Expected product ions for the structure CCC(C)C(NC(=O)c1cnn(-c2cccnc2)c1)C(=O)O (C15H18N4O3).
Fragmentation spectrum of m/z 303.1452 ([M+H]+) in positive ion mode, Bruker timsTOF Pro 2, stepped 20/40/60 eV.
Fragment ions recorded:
79.043 [6][C5H5N+] 145.049 [42] 172.052 [15][C9H6N3O+] 189.078 [10][C9H9N4O+] 190.065 [6] 257.140 [20][C14H17N4O+] 259.156 [6][C14H19N4O+] 303.146 [100][C15H19N4O3+]
CCS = 185.7
